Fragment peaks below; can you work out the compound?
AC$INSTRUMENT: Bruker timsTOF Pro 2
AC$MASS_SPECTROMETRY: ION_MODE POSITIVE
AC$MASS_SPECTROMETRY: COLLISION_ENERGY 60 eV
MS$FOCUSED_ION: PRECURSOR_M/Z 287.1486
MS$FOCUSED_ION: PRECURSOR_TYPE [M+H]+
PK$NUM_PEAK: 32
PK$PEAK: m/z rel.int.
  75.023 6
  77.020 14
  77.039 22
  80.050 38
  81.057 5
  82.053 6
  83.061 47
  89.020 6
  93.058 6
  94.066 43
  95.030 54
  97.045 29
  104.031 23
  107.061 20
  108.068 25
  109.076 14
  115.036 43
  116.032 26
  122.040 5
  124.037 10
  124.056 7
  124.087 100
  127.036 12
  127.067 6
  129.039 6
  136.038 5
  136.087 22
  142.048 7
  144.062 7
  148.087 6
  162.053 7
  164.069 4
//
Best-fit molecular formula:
C13H17F3N4
Tentative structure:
Cc1cc(NCC23CNCC2(C(F)(F)F)C3)nc(C)n1
